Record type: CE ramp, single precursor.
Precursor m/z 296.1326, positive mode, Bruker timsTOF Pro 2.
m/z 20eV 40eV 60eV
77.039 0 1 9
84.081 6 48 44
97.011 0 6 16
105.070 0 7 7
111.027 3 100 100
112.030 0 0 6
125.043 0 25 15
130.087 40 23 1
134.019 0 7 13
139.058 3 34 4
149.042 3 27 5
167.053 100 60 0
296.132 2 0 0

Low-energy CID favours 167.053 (C9H11OS+), whereas high-energy CID favours 111.027 (C6H7S+).
Which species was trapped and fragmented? [M+H]+. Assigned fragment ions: 167.053 C9H11OS+, 149.042 C9H9S+, 139.058 C8H11S+, 134.019 C8H6S+, 130.087 C6H12NO2+, 125.043 C7H9S+, 111.027 C6H7S+, 97.011 C5H5S+. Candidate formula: C15H21NO3S. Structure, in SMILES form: Cc1ccc(CCCC(=O)N2CCCCC2C(=O)O)s1.
